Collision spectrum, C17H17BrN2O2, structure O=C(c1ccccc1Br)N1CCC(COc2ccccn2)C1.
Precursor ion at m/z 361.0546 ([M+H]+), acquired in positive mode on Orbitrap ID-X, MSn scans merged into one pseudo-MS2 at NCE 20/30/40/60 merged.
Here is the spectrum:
75.023 161 C6H3+
76.031 367 C6H4+
94.041 162 C6H6O+
172.960 139
182.944 999 C7H4BrO+
182.955 383
266.017 263 C12H13BrNO+
361.055 133 C17H18BrN2O2+
